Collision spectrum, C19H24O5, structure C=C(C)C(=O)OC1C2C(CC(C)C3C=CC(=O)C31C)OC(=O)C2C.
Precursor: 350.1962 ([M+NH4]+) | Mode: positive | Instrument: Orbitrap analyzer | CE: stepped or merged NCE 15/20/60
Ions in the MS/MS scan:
idx,MZ,int
1,247.1331,100
2,229.1228,13
3,201.1278,10
4,173.0966,9
5,145.1012,9
6,131.0855,8
7,333.1696,7
8,219.1385,6
9,105.0697,5
10,158.0726,4
11,155.0854,3
12,159.0804,3
13,119.0854,3
14,43.0178,3
15,91.0540,3
16,117.0698,3
17,168.0935,2
18,159.1168,2
19,173.1329,2
20,143.0854,2
